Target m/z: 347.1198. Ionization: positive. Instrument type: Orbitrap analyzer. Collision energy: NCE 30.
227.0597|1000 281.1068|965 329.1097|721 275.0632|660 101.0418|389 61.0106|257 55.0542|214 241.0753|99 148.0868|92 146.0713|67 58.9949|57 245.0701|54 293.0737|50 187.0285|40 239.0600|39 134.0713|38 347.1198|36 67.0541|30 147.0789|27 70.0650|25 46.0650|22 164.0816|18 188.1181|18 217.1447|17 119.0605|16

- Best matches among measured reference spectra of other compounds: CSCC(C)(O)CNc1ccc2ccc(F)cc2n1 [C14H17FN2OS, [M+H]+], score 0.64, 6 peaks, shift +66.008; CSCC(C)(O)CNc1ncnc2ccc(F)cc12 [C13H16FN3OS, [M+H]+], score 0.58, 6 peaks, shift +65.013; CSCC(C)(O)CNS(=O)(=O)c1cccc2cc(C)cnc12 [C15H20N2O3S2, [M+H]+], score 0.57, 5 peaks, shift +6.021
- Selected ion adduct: [M+H]+
- Neutral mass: 346.1133
- Predicted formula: C13H22N4O3S2
- How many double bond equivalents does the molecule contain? 5
- What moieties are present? alcohol; sulfonamide; thioether
- Annotated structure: CSCC(C)(O)CNc1ccc(S(=O)(=O)NCC2CC2)nn1
